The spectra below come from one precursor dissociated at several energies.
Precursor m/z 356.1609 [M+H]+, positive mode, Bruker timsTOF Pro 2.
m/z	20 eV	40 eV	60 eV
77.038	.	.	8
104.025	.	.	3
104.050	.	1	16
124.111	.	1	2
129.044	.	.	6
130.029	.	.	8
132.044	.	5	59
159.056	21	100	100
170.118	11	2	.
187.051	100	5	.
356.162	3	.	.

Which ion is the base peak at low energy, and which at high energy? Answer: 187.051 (C10H7N2O2+) and 159.056 (C9H7N2O+), respectively.
Q: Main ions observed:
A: 187.051 C10H7N2O2+, 170.118 C9H16NO2+, 159.056 C9H7N2O+, 132.044 C8H6NO+, 104.050 C7H6N+
Q: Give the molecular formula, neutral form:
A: C19H21N3O4
Q: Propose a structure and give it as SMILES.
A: O=C(O)C1CC2CCCCC2N1C(=O)Cn1ncc2ccccc2c1=O
Q: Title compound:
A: 1-[2-(1-oxo-1,2-dihydrophthalazin-2-yl)acetyl]-octahydro-1H-indole-2-carboxylic acid
